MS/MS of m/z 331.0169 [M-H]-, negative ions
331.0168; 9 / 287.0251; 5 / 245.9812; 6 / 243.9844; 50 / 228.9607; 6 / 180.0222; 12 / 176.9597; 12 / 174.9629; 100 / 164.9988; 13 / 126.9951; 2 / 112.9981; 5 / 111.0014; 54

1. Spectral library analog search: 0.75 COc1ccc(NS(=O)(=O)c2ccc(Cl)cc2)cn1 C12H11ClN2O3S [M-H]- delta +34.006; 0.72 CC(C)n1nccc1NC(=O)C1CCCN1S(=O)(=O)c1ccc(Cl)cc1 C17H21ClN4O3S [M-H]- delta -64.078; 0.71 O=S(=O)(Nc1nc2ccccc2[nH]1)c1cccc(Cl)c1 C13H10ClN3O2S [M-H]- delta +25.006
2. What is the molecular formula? C12H13ClN2O5S
3. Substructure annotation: carboxylic acid, lactam, sulfonamide, benzene ring, aryl chloride
4. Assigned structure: CC1C(=O)N(C)CN1S(=O)(=O)c1ccc(C(=O)O)cc1Cl
5. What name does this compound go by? 3-chloro-4-[(3,5-dimethyl-4-oxoimidazolidin-1-yl)sulfonyl]benzoic acid
6. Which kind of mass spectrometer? Bruker timsTOF Pro 2
7. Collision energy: stepped 20/40/60 eV
8. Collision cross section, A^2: 173.8
